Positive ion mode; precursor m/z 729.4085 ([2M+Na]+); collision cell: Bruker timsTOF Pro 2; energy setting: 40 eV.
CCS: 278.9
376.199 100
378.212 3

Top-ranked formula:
C21H27N3O2
